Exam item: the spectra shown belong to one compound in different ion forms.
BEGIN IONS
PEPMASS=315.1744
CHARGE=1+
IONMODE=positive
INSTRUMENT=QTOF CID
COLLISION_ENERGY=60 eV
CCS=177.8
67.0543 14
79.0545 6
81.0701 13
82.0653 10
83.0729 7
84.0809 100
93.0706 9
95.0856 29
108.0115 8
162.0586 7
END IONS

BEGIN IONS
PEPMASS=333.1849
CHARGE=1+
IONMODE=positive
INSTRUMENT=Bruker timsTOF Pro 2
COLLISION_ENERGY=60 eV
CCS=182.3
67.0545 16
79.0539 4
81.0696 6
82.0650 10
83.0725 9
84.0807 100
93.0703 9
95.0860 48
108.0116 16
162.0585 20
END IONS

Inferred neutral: 332.1777 from 315.1744 as [M+H-H2O]+, 332.1776 from 333.1849 as [M+H]+
Q: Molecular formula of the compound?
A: C15H28N2O4S
Q: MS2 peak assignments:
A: from the [M+H-H2O]+ precursor, 95.0856 C7H11+; 84.0809 C5H10N+; 82.0653 C5H8N+; 81.0701 C6H9+; 67.0543 C5H7+
Q: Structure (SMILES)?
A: CN(C(=O)CC1(O)CCCCC1)C1CCN(S(C)(=O)=O)CC1
